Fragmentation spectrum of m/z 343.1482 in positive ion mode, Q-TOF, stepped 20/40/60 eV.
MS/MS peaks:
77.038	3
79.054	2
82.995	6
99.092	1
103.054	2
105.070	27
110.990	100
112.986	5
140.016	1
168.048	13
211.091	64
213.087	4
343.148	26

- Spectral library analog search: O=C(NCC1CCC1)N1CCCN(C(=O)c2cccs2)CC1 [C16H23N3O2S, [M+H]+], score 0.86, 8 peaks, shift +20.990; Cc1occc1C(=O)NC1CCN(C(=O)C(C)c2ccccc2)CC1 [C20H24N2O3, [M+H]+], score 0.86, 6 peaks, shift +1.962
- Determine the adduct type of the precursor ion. [M+H]+
- Formulas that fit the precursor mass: C19H22N2O2S (+2.1 ppm), C11H18N8O5 (+2.7 ppm), C15H18N8S (+10.0 ppm); 66 CHNOPSFCl formulas within 10 ppm
- Candidate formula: C19H22N2O2S
- Assign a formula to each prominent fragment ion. 211.091 C10H15N2OS+; 168.048 C8H10NOS+; 110.990 C5H3OS+; 105.070 C8H9+; 82.995 C4H3S+; 77.038 C6H5+
- Structure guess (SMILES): Cc1cccc(CC(=O)N2CCCN(C(=O)c3ccsc3)CC2)c1
